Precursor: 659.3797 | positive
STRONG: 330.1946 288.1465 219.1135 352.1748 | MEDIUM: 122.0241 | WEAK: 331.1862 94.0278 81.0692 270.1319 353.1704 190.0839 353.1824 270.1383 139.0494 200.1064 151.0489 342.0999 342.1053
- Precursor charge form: [2M+H]+
- Neutral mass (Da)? 329.1852
- Neutral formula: C17H23N5O2
- Propose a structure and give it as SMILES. CC(C)Oc1cccc(C(=O)N2CCCC(Cn3cncn3)C2)n1
- Title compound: 2-(propan-2-yloxy)-6-{3-[(1H-1,2,4-triazol-1-yl)methyl]piperidine-1-carbonyl}pyridine
- MS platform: Bruker timsTOF Pro 2
- Which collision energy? stepped 20/40/60 eV
- Collision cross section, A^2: 253.2
